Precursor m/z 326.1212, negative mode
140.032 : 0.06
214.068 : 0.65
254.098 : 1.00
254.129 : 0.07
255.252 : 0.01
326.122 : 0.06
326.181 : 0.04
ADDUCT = [M-H]-
CANDIDATE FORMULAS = C16H19F2NO4 (+0.8 ppm), C13H24Cl2FN3O (+1.3 ppm), C9H22FN7OS2 (-8.1 ppm); 44 CHNOPSFCl formulas within 10 ppm
FORMULA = C16H19F2NO4
SMILES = O=C(O)CCN(Cc1ccc(F)c(F)c1)C(=O)CC1CCOC1
INSTRUMENT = Bruker timsTOF Pro 2
COLLISION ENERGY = 20 eV
CCS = 186.3
